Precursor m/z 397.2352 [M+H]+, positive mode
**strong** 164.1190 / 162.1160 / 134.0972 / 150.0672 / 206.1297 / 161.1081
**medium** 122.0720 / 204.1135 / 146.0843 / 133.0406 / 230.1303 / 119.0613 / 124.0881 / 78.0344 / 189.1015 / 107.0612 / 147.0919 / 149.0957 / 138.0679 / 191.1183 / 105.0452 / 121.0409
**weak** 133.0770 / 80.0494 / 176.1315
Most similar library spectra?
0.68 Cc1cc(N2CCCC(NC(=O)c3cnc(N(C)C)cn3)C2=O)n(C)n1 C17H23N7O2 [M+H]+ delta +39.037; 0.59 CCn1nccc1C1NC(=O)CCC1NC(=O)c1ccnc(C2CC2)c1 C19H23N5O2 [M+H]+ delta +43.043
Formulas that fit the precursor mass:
C21H28N6O2 (+1.4 ppm), C13H32N8O4S (+3.0 ppm), C23H34F2OS (-4.8 ppm), C20H35ClF2O3 (+9.2 ppm); 55 CHNOPSFCl formulas within 10 ppm
What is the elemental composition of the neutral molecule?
C21H28N6O2
Major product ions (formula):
164.1190 C9H14N3+; 162.1160 C10H14N2+; 150.0672 C7H8N3O+
Report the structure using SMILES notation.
Cc1cc(N2CCCC(NC(=O)c3ccnc(N4CCC(C)C4)c3)C2=O)n(C)n1
Instrument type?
Bruker timsTOF Pro 2
Collision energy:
60 eV
CCS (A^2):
212.3
